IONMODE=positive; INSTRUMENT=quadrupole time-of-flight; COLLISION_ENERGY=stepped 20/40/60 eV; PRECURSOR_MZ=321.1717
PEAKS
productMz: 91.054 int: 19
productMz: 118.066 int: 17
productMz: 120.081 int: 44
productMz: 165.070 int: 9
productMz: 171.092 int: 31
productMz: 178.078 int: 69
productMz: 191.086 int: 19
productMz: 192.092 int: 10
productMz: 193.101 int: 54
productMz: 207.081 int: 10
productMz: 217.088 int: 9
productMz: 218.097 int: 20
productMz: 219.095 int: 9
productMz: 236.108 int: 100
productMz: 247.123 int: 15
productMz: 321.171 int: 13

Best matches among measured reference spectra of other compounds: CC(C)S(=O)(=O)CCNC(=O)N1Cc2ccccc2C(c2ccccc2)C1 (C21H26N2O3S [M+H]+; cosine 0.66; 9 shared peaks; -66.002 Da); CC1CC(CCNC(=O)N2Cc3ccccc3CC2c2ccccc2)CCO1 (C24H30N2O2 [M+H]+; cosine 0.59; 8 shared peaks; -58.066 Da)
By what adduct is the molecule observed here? [M+H]+
Formula: C19H20N4O
Top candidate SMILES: NCc1cccc(CNC(=O)C(c2ccccc2)n2cccn2)c1
